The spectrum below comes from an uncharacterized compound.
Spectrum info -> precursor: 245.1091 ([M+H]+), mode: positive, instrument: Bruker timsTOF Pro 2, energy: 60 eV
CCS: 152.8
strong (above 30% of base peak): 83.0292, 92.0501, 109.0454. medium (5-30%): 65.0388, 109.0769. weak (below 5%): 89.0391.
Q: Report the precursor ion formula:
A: C14H14FN2O+
Q: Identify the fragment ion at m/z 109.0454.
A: C7H6F+
Q: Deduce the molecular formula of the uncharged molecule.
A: C14H13FN2O
Q: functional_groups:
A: amide, benzene ring, pyridine, aryl fluoride
Q: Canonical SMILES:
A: c1ccc(F)c(CC(=O)Nc2ccc(C)cn2)c1
